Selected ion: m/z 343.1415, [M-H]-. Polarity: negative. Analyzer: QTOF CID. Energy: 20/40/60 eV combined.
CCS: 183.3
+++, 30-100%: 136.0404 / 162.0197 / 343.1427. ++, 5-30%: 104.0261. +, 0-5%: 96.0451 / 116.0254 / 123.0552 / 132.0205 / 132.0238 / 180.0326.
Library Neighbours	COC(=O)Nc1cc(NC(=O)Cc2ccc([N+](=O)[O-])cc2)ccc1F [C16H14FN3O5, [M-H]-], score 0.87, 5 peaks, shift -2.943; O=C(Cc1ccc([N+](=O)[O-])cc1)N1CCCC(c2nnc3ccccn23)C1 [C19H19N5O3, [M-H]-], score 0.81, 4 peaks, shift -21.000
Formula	C17H20N4O4
Fragments	162.0197 C8H4NO3-, 136.0404 C7H6NO2-
Smiles	Cn1cc(C2(C)CN(C(=O)Cc3cccc([N+](=O)[O-])c3)CCO2)cn1
Name	1-[2-methyl-2-(1-methyl-1H-pyrazol-4-yl)morpholin-4-yl]-2-(3-nitrophenyl)ethan-1-one
